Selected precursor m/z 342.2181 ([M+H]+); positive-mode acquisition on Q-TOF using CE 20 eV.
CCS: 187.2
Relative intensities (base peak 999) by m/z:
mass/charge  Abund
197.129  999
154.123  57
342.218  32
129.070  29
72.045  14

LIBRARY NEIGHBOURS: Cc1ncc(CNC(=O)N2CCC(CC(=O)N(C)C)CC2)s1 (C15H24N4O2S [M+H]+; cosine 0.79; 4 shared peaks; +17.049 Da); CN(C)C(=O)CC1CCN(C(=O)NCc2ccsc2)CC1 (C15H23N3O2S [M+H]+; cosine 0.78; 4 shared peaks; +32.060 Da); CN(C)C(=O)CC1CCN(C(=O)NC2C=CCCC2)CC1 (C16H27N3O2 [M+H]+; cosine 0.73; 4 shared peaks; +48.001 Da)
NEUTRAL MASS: 341.2103
FORMULA: C20H27N3O2
FRAGMENTS: 197.129 C10H17N2O2+, 154.123 C9H16NO+
RDBE: 9
SMILES: CN(C)C(=O)CC1CCN(C(=O)NC2C3Cc4ccccc4C32)CC1
